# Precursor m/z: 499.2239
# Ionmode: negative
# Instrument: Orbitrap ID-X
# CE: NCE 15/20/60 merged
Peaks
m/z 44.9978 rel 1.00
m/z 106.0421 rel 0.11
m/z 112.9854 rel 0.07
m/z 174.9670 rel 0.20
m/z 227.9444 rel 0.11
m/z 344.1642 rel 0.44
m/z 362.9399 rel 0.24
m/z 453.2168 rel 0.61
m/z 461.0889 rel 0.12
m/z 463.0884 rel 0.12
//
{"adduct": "[M+HCOO]-", "neutral_mass": "454.2256", "candidate_formulas": "C29H30N2O3 (+0.1 ppm), C24H33F3N2OS (-1.9 ppm), C19H36F2N4O2S2 (+2.0 ppm), C20H36ClFN2O6 (+2.4 ppm), C24H30F4N2O2 (+3.0 ppm); 73 CHNOPSFCl formulas within 5 ppm", "formula": "C29H30N2O3", "fragments": "453.2168 C29H29N2O3-; 344.1642 C23H22NO2-; 106.0421 C7H6O-", "smiles": "c1ccccc1C(NC(=O)Cc1ccc(OCc2c(C)noc2C)cc1)c1ccc(C)cc1C"}
